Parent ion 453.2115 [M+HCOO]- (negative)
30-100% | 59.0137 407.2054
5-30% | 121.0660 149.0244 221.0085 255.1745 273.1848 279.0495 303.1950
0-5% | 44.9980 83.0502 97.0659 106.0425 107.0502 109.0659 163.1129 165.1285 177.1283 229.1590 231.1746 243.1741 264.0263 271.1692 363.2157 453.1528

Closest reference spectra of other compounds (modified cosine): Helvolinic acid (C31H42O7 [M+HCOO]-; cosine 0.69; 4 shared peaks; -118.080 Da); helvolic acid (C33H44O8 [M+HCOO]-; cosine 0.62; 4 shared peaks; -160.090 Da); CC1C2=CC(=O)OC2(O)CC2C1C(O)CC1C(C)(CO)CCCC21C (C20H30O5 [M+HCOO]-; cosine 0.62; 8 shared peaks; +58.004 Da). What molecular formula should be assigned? C22H32O7. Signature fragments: 59.0137 = acetate or sugar cross-ring ion. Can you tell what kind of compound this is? Organoheterocyclic compounds > Naphthofurans. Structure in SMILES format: CC(=O)OC1C(O)C2C(C)C3=CC(=O)OC3(O)CC2C2(C)CCCC(C)(CO)C12. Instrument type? Orbitrap ID-X. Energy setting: merged NCE 15/20/60.
